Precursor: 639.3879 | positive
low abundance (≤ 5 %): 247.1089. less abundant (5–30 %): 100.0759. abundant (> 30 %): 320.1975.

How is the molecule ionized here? [2M+H]+. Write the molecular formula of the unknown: C17H25N3O3. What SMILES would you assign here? CCN(CC)C(=O)c1cccc(NC(=O)CN2CCOCC2)c1. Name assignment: N,N-diethyl-3-[2-(morpholin-4-yl)acetamido]benzamide. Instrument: Bruker timsTOF Pro 2. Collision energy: 40 eV. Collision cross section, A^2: 253.2.
